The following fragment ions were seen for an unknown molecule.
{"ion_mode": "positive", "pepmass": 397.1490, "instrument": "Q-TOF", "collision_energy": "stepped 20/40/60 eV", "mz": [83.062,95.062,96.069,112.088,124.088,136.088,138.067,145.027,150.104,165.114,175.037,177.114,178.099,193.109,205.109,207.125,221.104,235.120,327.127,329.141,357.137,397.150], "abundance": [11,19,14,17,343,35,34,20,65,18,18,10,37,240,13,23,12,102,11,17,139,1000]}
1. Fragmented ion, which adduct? [M+H]+
2. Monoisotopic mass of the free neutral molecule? 396.1409
3. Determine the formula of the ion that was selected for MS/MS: C18H20F3N4O3+
4. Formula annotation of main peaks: 357.137 C18H18FN4O3+
5. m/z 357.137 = C18H18FN4O3+
6. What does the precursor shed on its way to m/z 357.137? F2H2
7. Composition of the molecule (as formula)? C18H19F3N4O3
8. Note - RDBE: 10
9. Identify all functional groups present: amide; lactam; benzene ring; pyrazole; trifluoromethyl
10. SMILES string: Cc1cc(N2CCC(NC(=O)COc3ccc(C(F)(F)F)cc3)C2=O)n(C)n1
